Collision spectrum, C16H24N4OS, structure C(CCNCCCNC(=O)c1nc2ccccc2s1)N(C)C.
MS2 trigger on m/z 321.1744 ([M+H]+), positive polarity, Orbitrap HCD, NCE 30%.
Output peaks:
mz,intensity,formula
58.065,9,C3H8N+
86.096,100,C5H12N+
136.021,6,C7H6NS+
141.102,12,C7H13N2O+
186.160,2,C9H20N3O+
191.027,2,C9H7N2OS+
219.059,18,C11H11N2OS+
232.090,4,C12H14N3S+
276.117,21,C14H18N3OS+
303.164,9,C16H23N4S+
321.174,11,C16H25N4OS+
